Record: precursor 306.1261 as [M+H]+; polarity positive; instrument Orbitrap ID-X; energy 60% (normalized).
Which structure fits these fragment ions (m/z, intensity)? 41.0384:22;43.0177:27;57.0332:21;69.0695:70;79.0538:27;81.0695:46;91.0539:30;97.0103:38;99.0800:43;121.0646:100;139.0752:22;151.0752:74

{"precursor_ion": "C15H20N3O2S+", "formula": "C15H19N3O2S", "groups": "amide; thiophene; pyrazole", "smiles": "O=C(Cc1cccs1)Nc1cnn(CC2CCOCC2)c1"}
